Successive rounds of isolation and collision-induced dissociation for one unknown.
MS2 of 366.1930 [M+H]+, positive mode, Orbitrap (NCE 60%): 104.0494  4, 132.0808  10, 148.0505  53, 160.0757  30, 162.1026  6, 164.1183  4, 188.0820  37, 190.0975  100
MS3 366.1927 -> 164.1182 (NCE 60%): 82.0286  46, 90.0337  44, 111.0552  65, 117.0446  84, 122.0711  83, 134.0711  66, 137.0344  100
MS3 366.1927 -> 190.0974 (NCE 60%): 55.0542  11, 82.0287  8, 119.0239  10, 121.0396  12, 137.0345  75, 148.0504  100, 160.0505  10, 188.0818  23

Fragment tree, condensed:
C20H24N5O2+ -(C11H10N2O2)-> C9H14N3+
C20H24N5O2+ -(C10H12N2O)-> C10H12N3O+
Best-fit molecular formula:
C20H23N5O2
Connectivity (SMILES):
C1CCN(c2ccc(NC(=O)NC3CC(=O)N(c4ccccc4)C3)cn2)C1
